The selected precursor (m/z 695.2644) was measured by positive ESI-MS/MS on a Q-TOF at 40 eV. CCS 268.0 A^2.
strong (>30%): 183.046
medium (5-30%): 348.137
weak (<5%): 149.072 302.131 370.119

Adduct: [2M+H]+
Precursor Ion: C34H37F2N6O8+
Formula: C17H18FN3O4
Smiles: C1CCCc2[nH]nc(C(=O)NC(C(=O)O)c3ccc(OC)c(F)c3)c21
Name: 2-(3-fluoro-4-methoxyphenyl)-2-[(4,5,6,7-tetrahydro-1H-indazol-3-yl)formamido]acetic acid
